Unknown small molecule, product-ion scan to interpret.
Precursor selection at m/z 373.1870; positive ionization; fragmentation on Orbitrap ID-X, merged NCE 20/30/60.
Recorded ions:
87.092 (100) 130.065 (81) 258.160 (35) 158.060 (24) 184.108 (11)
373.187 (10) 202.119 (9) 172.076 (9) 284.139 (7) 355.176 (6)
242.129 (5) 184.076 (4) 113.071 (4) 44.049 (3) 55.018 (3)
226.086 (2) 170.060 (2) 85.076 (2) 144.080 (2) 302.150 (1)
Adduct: [M+H]+
Formula: C19H24N4O4
Smiles: c1(CCC(=O)N2CCN(C(=O)NCCC(=O)O)CC2)c[nH]c2ccccc12
Name: N-({4-[3-(1H-indol-3-yl)propanoyl]piperazin-1-yl}carbonyl)-beta-alanine
